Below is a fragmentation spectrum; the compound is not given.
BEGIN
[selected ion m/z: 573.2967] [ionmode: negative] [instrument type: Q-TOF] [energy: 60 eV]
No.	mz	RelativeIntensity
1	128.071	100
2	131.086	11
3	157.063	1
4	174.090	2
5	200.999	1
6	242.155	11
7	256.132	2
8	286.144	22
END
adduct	[2M-H]-
neutral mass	287.1521
precursor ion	C34H41N2O6-
fragments	286.144 C17H20NO3-, 131.086 C10H11-, 128.071 C6H10NO2-
formula	C17H21NO3
rdbe	8
groups	carboxylic acid; amide; benzene ring; pyrrolidine
name	3-methyl-1-(5-phenylpent-4-enoyl)pyrrolidine-3-carboxylic acid
smiles	c1(C=CCCC(=O)N2CCC(C)(C(=O)O)C2)ccccc1
